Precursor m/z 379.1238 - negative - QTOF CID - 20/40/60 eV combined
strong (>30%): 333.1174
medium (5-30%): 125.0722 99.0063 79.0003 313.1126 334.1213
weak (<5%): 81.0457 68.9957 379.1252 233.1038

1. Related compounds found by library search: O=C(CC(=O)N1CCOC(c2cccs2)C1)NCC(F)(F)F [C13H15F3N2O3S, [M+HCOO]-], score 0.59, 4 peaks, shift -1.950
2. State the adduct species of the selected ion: [M+HCOO]-
3. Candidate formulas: C13H17F3N4O3 (+1.0 ppm), C16H25ClFO2P (-2.6 ppm), C11H22F3N2O4P (-4.0 ppm); 67 CHNOPSFCl formulas within 10 ppm
4. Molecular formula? C13H17F3N4O3
5. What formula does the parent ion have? C14H18F3N4O5-
6. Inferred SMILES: Cn1cc(C(=O)NC2CCN(C(=O)OCC(F)(F)F)CC2)cn1
